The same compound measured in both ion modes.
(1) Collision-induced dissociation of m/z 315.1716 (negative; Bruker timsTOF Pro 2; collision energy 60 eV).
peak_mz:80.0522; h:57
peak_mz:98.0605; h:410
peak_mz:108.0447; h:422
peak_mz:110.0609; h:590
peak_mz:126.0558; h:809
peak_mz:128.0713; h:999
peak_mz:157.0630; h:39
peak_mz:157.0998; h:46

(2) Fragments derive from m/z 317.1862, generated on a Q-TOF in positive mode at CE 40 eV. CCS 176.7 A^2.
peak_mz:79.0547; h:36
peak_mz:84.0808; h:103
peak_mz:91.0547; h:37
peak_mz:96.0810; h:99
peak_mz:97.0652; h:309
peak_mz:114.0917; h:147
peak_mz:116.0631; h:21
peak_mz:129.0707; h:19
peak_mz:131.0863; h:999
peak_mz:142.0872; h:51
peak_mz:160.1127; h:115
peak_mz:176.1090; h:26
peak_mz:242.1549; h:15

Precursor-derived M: 316.1789 from 315.1716 as [M-H]-, 316.1789 from 317.1862 as [M+H]+.
1. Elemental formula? C18H24N2O3
2. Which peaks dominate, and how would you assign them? from the [M+H]+ precursor, 160.1127 C11H14N+; 131.0863 C10H11+; 114.0917 C6H12NO+; 97.0652 C6H9O+; 84.0808 C5H10N+
3. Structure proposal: NC(=O)C1(CNC(=O)Cc2ccc3c(c2)CCC3)CCOCC1
